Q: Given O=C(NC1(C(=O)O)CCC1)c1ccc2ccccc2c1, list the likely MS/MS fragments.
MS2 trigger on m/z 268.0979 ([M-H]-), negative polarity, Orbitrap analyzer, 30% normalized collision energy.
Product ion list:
s [30-100%]: 196.0761
m [5-30%]: 96.0450; 181.0527; 224.1075; 268.0974
w [0-5%]: 169.0653; 240.0661
